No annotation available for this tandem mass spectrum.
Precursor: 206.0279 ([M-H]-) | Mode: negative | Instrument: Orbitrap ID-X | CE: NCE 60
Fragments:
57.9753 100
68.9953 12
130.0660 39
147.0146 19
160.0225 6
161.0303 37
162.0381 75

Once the [M-H]- adduct is accounted for, M = 206.0279 + 1.0073 = 207.0352 Da.
Neutral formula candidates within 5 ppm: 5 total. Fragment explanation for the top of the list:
C10H9NO2S -1.1 ppm, 96%
C4H8F3NO5 -1.4 ppm, 52%
C8H3F2N5 -2.3 ppm, 0%
C5H10ClN5S +3.1 ppm, 35%
Since C10H9NO2S explains more fragment intensity than any rival, it was chosen (-1.1 ppm, RDBE 7).
Formulas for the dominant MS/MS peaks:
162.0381 C9H8NS-, loss of carbon dioxide (CO2)
161.0303 C9H7NS-, loss of CHO2
160.0225 C9H6NS-, loss of formic acid (or H2O + CO) (CH2O2)
147.0146 C8H5NS-, loss of C2H3O2
Structural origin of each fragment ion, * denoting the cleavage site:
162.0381 *c1cc2c(C)cc(C)nc2s1
161.0303 *c1cc2c(C)cc(C)nc2s1
160.0225 *c1cc2c(C)cc(C)nc2s1
Identified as n1c(C)cc(C)c2cc(C(=O)O)sc12 (molecular formula C10H9NO2S).
